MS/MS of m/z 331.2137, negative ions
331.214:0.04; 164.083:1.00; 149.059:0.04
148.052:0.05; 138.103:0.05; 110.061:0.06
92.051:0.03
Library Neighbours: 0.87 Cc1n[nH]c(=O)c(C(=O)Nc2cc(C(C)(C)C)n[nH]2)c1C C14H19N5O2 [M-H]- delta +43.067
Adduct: [M-H]-
Neutral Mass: 332.2212
Candidate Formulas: C18H28N4O2 (-0.8 ppm), C11H28N10S (-2.8 ppm), C17H32O6 (+3.3 ppm), C11H25FN10O (+3.9 ppm), C17H33ClN2O2 (-6.3 ppm); 13 CHNOPSFCl formulas within 10 ppm
Formula: C18H28N4O2
Smiles: CN(Cc1ccoc1)C(=O)Nc1cc(C(C)(C)C)nn1C(C)(C)C
Instrument: Bruker timsTOF Pro 2
Collision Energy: 40 eV
Ccs: 189.8
